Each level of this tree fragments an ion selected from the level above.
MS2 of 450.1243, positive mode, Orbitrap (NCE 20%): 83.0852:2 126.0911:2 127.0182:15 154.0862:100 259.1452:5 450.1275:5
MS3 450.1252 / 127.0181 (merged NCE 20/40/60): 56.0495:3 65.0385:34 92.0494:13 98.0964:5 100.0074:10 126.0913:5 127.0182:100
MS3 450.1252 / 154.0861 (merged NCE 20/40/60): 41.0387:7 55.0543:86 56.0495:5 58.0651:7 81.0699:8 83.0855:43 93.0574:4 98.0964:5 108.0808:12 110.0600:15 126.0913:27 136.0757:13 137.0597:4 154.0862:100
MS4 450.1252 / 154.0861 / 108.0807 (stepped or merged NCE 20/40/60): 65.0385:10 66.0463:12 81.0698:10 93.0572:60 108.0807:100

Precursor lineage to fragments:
C21H25ClN3O4S+, minus C12H22ClN3O3S gives C9H3O+
C21H25ClN3O4S+, minus C13H13ClN2O2S gives C8H12NO2+, minus CH2O2 gives C7H10N+
Adduct	[M+H]+
Formula	C21H24ClN3O4S
Smiles	C(C)C1CC(C(=O)Nc2ccc(C)c(S(=O)(=O)Nc3ccc(Cl)cc3)c2)CC(=O)N1
